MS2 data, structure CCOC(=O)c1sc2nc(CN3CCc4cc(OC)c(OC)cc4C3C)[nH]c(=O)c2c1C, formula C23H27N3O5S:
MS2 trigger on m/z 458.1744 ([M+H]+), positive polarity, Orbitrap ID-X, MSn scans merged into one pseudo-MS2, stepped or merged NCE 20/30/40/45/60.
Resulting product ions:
196.0062:100 220.1332:78 165.0911:56 191.1065:43 160.0881:38 280.0751:34 458.1735:30 115.0541:27 145.0647:24 91.0541:23 224.0376:23 117.0698:21 181.0066:18 251.0484:18 150.0675:16 223.0172:13 176.0831:13 77.0385:13 159.0803:13 79.0541:13
